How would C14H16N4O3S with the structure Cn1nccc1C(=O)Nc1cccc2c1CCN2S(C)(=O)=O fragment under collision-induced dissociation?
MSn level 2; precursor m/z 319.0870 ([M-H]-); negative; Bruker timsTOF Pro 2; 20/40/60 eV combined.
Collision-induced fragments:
- LARGE (over 30%): 157.041 239.094 240.101 319.087
- SMALL (up to 5%): 81.045 213.090 237.033
